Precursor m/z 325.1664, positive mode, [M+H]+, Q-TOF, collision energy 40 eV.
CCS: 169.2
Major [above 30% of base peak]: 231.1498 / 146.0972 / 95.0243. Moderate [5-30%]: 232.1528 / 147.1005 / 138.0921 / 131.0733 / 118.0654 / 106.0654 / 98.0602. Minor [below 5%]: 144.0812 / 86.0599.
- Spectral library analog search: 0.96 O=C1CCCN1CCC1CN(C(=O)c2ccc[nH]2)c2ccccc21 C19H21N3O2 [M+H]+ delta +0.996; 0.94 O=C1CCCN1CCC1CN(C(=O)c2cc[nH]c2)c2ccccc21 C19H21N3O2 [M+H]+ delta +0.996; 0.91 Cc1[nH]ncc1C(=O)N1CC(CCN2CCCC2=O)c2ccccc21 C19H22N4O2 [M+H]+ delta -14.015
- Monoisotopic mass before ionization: 324.1586
- Which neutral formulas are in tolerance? C18H20N4O2 (+1.5 ppm), C10H21F5N4O2 (+2.0 ppm), C14H26ClFN2O3 (-7.6 ppm), C13H18F2N8 (-9.6 ppm); 35 CHNOPSFCl formulas within 10 ppm
- Which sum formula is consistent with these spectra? C18H20N4O2
- SMILES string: C1(CCN2CCCC2=O)CN(C(=O)c2cn[nH]c2)c2ccccc21
